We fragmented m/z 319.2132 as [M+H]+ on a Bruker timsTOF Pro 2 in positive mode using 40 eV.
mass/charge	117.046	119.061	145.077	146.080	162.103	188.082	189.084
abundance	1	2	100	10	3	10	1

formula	C17H26N4O2
smiles	COC(CNC(=O)NCc1cn2c(C)cccc2n1)C(C)(C)C
